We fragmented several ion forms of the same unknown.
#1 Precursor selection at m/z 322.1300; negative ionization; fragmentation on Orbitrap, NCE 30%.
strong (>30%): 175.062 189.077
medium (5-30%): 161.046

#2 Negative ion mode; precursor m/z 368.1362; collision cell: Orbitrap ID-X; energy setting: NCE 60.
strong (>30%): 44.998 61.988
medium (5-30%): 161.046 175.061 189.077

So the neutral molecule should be 323.1373 from 322.1300 as [M-H]-; 323.1380 from 368.1362 as [M+HCOO]-.
Formula	C17H17N5O2
Fragments	from the [M-H]- precursor, 189.077 C9H9N4O-, 175.062 C8H7N4O-, 161.046 C7H5N4O-
Smiles	c12c(=O)n(CC(=O)NCc3ccccc3)cnc1nc1n2CCC1
